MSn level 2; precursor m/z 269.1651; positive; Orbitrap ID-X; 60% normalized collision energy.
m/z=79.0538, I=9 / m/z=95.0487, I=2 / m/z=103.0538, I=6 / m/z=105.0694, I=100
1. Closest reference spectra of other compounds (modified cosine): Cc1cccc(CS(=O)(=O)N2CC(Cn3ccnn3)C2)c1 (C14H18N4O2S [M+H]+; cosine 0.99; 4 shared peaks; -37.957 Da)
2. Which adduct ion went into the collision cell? [M+H]+
3. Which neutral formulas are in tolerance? C9H22ClFN6 (-0.1 ppm), C17H20N2O (+1.0 ppm), C14H21FN2O2 (-3.3 ppm); 5 CHNOPSFCl formulas within 5 ppm
4. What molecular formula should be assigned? C17H20N2O
5. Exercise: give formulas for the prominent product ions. 105.0694 C8H9+, 103.0538 C8H7+, 79.0538 C6H7+
6. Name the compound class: Benzenoids / Benzene and substituted derivatives
7. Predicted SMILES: O=C(NCCc1ccccc1)NCCc1ccccc1
8. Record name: 1,3-Diphenethylurea
